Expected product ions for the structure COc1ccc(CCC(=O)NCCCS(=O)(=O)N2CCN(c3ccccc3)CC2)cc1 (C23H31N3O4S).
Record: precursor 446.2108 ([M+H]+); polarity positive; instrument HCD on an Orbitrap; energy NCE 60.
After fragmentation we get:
Peak m/z = 58.065 120.081 121.065 122.027 163.075 163.123 220.134
Rel. Int. = 0.02 0.31 1.00 0.04 0.03 0.28 0.03
ann = [C3H8N+] [C8H10N+] [C8H9O+] [C3H8NO2S+] [C10H11O2+] [C10H15N2+] [C13H18NO2+]
